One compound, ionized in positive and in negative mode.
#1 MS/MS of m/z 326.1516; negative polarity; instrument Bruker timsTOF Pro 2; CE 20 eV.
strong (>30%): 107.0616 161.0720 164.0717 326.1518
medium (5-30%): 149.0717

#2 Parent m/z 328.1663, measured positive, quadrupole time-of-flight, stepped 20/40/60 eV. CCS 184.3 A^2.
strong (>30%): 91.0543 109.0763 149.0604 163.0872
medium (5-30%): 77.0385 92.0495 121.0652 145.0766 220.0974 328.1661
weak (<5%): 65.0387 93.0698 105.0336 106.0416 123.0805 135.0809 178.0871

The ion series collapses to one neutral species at 327.1589 from 326.1516 as [M-H]-; 327.1590 from 328.1663 as [M+H]+.
Formula	C18H21N3O3
Fragments	from the [M-H]- precursor, 164.0717 C9H10NO2-; 161.0720 C9H9N2O-; 149.0717 C8H9N2O-; 107.0616 C6H7N2-
Smiles	COc1cc(C(=O)NCCC(=O)Nc2ccc(C)cn2)ccc1C
